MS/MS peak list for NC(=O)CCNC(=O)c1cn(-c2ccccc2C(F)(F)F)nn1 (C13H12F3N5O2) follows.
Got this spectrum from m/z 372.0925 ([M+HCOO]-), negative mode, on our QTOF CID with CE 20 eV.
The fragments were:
113.036:4 137.036:7 184.038:88 212.045:4[C9H5F3N3-] 226.036:7 255.076:6 298.081:4 326.086:100[C13H11F3N5O2-]
CCS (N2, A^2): 180.0
